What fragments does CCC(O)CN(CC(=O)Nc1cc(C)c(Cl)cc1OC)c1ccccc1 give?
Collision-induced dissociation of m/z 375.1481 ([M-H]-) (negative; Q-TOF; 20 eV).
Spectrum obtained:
170.0374 100 C8H9ClNO-
375.1490 71 C20H24ClN2O3-
155.0141 48
204.1032 27 C12H14NO2-
Collision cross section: 193.3
